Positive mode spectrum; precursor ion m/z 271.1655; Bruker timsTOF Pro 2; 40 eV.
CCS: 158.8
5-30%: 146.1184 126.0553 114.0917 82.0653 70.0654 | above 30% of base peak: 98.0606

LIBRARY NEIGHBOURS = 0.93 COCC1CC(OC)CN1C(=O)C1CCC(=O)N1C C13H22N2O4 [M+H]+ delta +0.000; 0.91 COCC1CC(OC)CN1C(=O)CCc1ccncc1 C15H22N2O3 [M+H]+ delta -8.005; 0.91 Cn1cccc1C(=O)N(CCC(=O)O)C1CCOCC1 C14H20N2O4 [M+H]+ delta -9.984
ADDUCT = [M+H]+
FORMULA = C13H22N2O4
FRAGMENTS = 146.1184 C7H16NO2+, 126.0553 C6H8NO2+, 114.0917 C6H12NO+, 98.0606 C5H8NO+, 82.0653 C5H8N+, 70.0654 C4H8N+
NAME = 1-{2-[(2S,4R)-4-methoxy-2-(methoxymethyl)pyrrolidin-1-yl]-2-oxoethyl}pyrrolidin-2-one
SMILES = COCC1CC(OC)CN1C(=O)CN1CCCC1=O
